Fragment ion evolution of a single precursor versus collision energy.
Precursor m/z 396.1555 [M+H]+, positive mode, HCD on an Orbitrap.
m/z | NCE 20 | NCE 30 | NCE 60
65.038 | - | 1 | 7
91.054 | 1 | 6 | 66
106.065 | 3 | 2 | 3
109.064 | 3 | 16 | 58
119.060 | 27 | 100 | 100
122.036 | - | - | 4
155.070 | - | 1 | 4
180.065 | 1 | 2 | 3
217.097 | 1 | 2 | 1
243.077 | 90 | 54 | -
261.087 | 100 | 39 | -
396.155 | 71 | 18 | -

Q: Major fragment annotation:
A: 243.077 C13H11N2O3+, 109.064 C7H9O+, 91.054 C7H7+
Q: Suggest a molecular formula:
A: C21H21N3O5
Q: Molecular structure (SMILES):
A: COc1cc(NC(=O)c2nn(-c3ccc(C)cc3)c(=O)cc2OC)cc(OC)c1
